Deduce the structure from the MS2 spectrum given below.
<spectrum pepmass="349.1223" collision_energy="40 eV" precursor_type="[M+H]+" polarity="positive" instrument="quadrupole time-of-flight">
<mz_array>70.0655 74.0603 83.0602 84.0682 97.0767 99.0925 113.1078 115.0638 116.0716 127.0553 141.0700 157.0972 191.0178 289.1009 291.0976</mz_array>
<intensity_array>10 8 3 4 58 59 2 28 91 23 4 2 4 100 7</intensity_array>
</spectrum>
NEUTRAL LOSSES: C2H4O2 (acetic acid) to 289.1009
FORMULA: C17H20N2O4S
SMILES: O=C(O)CCN1CCN(S(=O)(=O)c2ccc3ccccc3c2)CC1
